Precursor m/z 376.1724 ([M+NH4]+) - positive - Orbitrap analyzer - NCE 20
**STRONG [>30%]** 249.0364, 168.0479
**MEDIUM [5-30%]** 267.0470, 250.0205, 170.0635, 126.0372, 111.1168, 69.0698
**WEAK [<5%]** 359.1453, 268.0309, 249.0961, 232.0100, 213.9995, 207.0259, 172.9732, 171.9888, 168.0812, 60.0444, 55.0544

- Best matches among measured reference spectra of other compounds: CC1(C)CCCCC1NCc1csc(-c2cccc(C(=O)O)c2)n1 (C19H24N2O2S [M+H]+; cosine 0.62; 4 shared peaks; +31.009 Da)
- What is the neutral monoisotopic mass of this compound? 358.1385
- Provide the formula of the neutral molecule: C16H26N2O3S2
- What's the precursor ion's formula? C16H30N3O3S2+
- Assign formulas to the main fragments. 249.0364 C8H13N2O3S2+, 170.0635 C8H12NOS+, 168.0479 C8H10NOS+, 111.1168 C8H15+, 69.0698 C5H9+
- double_bond_equivalents: 5
- Structure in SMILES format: CC(=O)NCCc1ccc(S(=O)(=O)NC2CCCCCCC2)s1
